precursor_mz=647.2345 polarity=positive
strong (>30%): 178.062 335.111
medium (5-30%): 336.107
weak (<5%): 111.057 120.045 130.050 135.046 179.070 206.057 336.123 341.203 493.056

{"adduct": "[2M+Na]+", "formula": "C16H16N4O3", "fragments": "335.111 C16H16N4NaO3+; 178.062 C8H8N3O2+", "smiles": "CCn1cc(C#N)c(=O)n(CC(=O)N(C)c2ccccc2)c1=O", "instrument": "Bruker timsTOF Pro 2", "collision_energy": "60 eV", "ccs": "246.6"}
